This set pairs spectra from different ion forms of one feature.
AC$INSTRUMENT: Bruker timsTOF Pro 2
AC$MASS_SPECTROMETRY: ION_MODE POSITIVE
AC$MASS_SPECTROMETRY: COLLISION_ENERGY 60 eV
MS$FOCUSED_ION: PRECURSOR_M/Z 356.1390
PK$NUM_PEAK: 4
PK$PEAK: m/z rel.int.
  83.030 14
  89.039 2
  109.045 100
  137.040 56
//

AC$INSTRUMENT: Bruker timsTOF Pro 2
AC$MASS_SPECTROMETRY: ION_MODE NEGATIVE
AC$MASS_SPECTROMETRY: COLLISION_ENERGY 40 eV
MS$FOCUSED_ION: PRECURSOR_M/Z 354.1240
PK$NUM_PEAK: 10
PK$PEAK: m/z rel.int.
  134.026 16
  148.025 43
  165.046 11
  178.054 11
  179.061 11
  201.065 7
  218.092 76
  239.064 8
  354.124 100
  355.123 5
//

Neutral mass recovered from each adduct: 355.1317 from 356.1390 as [M+H]+; 355.1313 from 354.1240 as [M-H]-.
Q: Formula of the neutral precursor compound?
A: C17H17F4N3O
Q: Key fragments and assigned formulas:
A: from the [M-H]- precursor, 239.064 C14H8FN2O-, 201.065 C9H8F3N2-, 148.025 C5H3F3N2-
Q: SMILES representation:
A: Cc1cc(F)ccc1C(=O)N1CCCC(c2ncc(C(F)(F)F)[nH]2)C1
Q: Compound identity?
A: 1-(4-fluoro-2-methylbenzoyl)-3-[5-(trifluoromethyl)-1H-imidazol-2-yl]piperidine
